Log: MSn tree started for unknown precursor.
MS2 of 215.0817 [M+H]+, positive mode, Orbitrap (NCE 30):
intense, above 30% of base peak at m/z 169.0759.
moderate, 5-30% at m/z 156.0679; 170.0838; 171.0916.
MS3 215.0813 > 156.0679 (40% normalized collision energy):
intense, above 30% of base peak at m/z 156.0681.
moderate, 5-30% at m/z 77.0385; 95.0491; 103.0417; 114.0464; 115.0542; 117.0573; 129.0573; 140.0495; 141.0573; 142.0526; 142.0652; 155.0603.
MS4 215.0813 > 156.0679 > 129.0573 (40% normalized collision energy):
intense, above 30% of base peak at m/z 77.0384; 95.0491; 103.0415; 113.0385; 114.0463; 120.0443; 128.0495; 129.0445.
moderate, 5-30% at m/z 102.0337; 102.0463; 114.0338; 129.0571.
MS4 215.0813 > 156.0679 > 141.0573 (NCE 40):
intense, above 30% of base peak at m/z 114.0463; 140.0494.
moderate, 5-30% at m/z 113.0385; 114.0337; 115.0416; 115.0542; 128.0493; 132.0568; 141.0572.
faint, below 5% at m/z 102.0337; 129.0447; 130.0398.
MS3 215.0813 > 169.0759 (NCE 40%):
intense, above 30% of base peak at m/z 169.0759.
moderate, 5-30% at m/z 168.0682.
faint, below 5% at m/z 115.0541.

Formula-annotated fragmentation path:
C12H11N2O2+ -(C2H3O2)-> C10H8N2+ -(CHN)-> C9H7N+
C12H11N2O2+ -(C2H3O2)-> C10H8N2+ -(HN)-> C10H7N+
C12H11N2O2+ -(CH2O2)-> C11H9N2+
Give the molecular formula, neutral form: C12H10N2O2. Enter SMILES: O=C(O)c1nc2ccccc2nc1C1CC1.
